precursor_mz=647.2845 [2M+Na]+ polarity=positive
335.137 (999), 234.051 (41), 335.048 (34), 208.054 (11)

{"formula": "C18H20N2O3", "instrument": "Bruker timsTOF Pro 2", "collision_energy": "40 eV", "ccs": "243.0"}
